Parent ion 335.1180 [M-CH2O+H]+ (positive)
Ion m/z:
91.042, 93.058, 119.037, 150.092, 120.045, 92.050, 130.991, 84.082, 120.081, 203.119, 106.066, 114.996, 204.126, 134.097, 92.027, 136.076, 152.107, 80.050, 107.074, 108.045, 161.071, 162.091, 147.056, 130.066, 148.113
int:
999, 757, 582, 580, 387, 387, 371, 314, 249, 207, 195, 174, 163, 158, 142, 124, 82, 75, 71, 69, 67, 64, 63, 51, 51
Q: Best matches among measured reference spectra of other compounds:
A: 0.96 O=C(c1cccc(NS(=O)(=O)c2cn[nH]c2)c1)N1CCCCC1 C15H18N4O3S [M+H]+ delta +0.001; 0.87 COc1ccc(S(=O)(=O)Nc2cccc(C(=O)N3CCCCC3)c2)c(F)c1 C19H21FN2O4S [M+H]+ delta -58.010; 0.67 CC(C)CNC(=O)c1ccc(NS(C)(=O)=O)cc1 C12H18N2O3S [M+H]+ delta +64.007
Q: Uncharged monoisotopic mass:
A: 364.1205
Q: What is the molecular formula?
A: C16H20N4O4S
Q: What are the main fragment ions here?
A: 134.097 C9H12N+; 120.045 C7H6NO+; 106.066 C7H8N+; 93.058 C6H7N+; 92.050 C6H6N+; 91.042 C6H5N+; 84.082 C5H10N+; 80.050 C5H6N+
Q: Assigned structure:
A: CC(C)c1nnc(NS(=O)(=O)c2ccc3c(c2)C(C)(C)CC(=O)N3)o1
Q: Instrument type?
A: Bruker timsTOF Pro 2
Q: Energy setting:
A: 60 eV
Q: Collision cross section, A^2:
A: 179.5
